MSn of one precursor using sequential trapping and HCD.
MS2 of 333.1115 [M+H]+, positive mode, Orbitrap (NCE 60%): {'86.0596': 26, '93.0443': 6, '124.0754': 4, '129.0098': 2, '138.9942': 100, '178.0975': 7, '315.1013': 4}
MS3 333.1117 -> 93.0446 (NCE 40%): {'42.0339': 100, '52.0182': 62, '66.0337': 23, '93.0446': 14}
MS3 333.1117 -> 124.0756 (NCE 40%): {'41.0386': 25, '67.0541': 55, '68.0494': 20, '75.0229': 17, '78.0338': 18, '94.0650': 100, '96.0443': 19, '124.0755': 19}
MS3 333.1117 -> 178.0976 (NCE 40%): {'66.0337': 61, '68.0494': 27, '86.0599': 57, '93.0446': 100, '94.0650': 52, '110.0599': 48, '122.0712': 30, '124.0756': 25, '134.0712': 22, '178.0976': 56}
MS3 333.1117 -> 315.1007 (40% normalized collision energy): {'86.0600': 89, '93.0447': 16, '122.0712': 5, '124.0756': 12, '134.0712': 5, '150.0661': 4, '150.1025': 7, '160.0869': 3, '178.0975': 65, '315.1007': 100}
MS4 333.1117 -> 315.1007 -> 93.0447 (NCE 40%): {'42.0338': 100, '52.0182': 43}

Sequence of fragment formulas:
C16H18ClN4O2+ -(C11H13ClN2O2)-> C5H5N2+
C16H18ClN4O2+ -(C7H6ClNO)-> C9H12N3O+
C16H18ClN4O2+ -(H2O)-> C16H16ClN4O+ -(C11H11ClN2O)-> C5H5N2+
formula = C16H17ClN4O2
smiles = O=C(NCc1nccc(N2CCOCC2)n1)c1ccccc1Cl
